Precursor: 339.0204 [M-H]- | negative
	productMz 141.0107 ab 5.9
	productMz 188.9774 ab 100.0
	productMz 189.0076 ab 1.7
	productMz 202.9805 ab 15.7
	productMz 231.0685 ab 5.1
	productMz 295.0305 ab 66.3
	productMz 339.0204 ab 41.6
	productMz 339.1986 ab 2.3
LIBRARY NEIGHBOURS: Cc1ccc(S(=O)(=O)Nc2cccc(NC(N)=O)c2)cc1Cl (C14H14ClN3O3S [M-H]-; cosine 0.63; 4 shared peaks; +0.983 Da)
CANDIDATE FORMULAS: C11H17Cl2F3O2S (-0.5 ppm), C12H15ClFO6P (-0.6 ppm), C14H13ClN2O4S (-2.3 ppm), C11H13FO9S (+3.7 ppm), C9H15F3O6S2 (+4.3 ppm); 69 CHNOPSFCl formulas within 5 ppm
FORMULA: C14H13ClN2O4S
FRAGMENTS: 295.0305 C13H12ClN2O2S-
GROUPS: carboxylic acid, sulfonamide, benzene ring, pyridine, aryl chloride
SMILES: c1c(Cl)ccnc1CNS(=O)(=O)c1ccc(C(=O)O)c(C)c1
INSTRUMENT: Orbitrap ID-X
COLLISION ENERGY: NCE 20
